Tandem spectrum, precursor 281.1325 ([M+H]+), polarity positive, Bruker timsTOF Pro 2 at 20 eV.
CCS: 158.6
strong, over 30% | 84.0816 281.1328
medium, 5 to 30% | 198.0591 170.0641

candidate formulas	C7H20N8S2 (0.0 ppm), C14H20N2O2S (+2.4 ppm), C11H18F6O (-3.4 ppm), C9H21ClN6S (+5.5 ppm), C16H18F2O2 (-8.1 ppm); 23 CHNOPSFCl formulas within 10 ppm
formula	C14H20N2O2S
smiles	O=C(C1CCCCN1)N1CCOC(c2cccs2)C1
